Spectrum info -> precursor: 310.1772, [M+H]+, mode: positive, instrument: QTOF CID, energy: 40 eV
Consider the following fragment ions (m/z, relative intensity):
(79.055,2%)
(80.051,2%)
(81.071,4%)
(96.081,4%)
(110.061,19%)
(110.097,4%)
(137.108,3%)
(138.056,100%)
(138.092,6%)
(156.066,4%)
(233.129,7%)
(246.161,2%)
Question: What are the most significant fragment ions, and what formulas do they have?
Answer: 233.129 C13H17N2O2+, 138.056 C7H8NO2+, 110.061 C6H8NO+
Question: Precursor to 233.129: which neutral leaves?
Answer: C2H7NO2
Question: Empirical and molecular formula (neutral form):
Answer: C15H23N3O4
Question: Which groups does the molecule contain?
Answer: amide; alcohol; piperidine
Question: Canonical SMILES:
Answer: CCCc1nc(C(=O)N2CCCC(O)(CC(=O)NC)C2)co1
Question: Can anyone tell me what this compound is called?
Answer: 2-[3-hydroxy-1-(2-propyl-1,3-oxazole-4-carbonyl)piperidin-3-yl]-N-methylacetamide
